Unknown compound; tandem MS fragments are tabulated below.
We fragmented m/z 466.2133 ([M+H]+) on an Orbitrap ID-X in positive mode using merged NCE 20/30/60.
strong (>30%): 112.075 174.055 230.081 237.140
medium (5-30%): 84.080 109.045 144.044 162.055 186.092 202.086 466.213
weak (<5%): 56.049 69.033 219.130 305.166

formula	C26H28FN3O4
smiles	Cc1ccc2c(c1)C(=O)N(CCCC(=O)N1CCC(C(=O)NCc3ccc(F)cc3)CC1)C2=O
